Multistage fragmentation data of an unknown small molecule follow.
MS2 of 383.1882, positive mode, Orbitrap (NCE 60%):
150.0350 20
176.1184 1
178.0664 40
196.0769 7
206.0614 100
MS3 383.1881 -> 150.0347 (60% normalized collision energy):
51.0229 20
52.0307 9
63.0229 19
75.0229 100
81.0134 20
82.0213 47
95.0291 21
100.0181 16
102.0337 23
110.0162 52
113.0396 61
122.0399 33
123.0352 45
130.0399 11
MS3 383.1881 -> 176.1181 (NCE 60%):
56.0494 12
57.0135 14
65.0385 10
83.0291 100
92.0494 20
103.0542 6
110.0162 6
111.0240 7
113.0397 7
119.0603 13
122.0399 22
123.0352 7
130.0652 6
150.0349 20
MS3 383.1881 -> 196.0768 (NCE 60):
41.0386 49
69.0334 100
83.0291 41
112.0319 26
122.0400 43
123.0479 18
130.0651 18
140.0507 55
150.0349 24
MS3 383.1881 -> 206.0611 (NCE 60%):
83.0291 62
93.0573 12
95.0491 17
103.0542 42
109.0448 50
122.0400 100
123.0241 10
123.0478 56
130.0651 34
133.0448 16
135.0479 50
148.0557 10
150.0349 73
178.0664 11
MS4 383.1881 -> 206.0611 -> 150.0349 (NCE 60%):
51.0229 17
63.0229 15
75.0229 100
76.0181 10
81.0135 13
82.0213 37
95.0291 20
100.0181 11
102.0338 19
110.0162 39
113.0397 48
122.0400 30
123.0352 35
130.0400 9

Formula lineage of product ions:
C21H24FN4O2+ -(C13H19N3O)-> C8H5FNO+
C21H24FN4O2+ -(C11H10FNO2)-> C10H14N3+
C21H24FN4O2+ -(C10H15N3)-> C11H9FNO2+ -(C3H4O)-> C8H5FNO+
{"adduct": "[M+H]+", "formula": "C21H23FN4O2", "smiles": "Cc1ccncc1N1CCN(C(=O)c2cc(N3CCCC3=O)ccc2F)CC1"}
